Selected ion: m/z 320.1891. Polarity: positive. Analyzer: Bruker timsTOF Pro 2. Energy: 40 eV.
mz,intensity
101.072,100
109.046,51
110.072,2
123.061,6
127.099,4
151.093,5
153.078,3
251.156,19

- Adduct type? [M+H]+
- So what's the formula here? C16H22FN5O
- Which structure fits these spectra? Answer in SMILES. CC(Cn1cncn1)NC(=O)NCC(C)(C)c1ccc(F)cc1
